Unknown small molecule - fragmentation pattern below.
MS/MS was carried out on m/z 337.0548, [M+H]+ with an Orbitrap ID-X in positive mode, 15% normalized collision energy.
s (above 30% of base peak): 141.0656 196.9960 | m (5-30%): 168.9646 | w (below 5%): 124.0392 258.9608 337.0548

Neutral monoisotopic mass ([M+H]+): 337.0548 - 1.0073 = 336.0475 Da
Elemental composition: C15H17BrN2O2, +0.5 ppm, RDBE 8.
Which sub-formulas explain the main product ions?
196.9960 C9H10Br+, loss of C6H8N2O2
141.0656 C6H9N2O2+, loss of C9H9Br
Putative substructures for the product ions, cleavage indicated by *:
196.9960 *C(C)(C)c1ccccc1Br
141.0656 *NC(=O)c1c(C)noc1C
With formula C15H17BrN2O2, the structure that explains the spectrum is Cc1noc(C)c1C(=O)NC(C)(C)c1ccccc1Br.
